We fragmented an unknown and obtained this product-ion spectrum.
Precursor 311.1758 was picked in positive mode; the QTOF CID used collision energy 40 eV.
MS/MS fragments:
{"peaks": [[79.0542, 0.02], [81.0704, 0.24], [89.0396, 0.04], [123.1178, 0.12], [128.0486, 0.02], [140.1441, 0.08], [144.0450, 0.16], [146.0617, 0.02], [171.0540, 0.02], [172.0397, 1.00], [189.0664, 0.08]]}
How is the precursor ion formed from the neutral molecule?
[M+H-H2O]+
Mass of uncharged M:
328.1787
Note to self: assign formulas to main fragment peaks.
189.0664 C10H9N2O2+; 172.0397 C10H6NO2+; 144.0450 C9H6NO+; 140.1441 C9H18N+; 123.1178 C9H15+; 81.0704 C6H9+
Q: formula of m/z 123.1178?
C9H15+
What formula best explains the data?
C19H24N2O3
Ring/double-bond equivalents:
9
Q: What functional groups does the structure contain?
amide, alcohol, benzene ring, pyridine
Which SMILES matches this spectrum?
c12ccccc1c(C(=O)NCC1(O)CCCC(C)(C)C1)c[nH]c2=O
Which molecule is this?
N-[(1-hydroxy-3,3-dimethylcyclohexyl)methyl]-1-oxo-1,2-dihydroisoquinoline-4-carboxamide
